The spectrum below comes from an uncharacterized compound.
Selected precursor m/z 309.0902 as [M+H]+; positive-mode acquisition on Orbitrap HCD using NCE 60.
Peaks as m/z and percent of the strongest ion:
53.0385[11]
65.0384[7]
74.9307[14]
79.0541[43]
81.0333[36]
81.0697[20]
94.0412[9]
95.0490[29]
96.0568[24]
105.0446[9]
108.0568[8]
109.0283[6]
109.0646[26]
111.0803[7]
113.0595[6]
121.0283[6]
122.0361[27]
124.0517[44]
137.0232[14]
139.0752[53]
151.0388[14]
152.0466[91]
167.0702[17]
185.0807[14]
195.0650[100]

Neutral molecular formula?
C14H16N2O4S
Proposed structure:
c1c(C(=O)Nc2nc(C)cs2)cc(OC)c(OC)c1OC
